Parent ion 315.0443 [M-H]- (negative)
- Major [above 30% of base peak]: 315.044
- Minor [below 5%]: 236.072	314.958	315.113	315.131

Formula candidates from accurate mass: C14H14ClFO5 (+0.6 ppm), C15H12N2O4S (-0.6 ppm), C18H8F4O (+1.4 ppm), C9H14ClF5O4 (+4.7 ppm); 41 CHNOPSFCl formulas within 5 ppm. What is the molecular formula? C15H12N2O4S. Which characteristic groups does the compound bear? aniline nitrogen; sulfonamide; benzene ring. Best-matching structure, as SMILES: c1(Nc2cc(=O)oc3ccccc23)ccc(S(N)(=O)=O)cc1. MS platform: Orbitrap ID-X. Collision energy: 20% (normalized).
